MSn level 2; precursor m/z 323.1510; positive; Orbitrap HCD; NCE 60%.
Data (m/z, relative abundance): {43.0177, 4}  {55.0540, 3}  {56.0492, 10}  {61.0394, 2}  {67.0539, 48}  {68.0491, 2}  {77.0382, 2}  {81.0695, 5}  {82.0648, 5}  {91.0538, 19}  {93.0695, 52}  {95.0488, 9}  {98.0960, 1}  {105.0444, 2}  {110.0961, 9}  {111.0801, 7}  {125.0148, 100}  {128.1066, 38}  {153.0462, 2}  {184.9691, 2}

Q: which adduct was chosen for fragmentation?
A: [M+H]+
Q: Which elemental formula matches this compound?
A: C17H23ClN2O2
Q: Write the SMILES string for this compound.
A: CCC(NC(=O)N1C2CCC1C(CO)C2)c1ccc(Cl)cc1
